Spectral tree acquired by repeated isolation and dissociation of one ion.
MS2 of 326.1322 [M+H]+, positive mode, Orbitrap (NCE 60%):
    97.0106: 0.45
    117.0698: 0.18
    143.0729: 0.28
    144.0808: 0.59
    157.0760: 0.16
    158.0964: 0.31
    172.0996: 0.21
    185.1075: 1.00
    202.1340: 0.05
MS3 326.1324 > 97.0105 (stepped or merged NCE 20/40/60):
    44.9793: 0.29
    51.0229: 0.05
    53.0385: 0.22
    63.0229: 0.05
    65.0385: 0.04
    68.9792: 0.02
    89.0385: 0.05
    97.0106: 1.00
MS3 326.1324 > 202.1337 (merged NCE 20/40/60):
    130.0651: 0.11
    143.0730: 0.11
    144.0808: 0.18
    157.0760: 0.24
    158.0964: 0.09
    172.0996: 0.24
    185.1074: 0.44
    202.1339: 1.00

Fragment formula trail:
C18H20N3OS+ -(C13H15N3O)-> C5H5S+
C18H20N3OS+ -(C6H4OS)-> C12H16N3+
So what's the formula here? C18H19N3OS. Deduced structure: Cn1cc(-c2ccc(CCNC(=O)Cc3ccsc3)cc2)cn1.
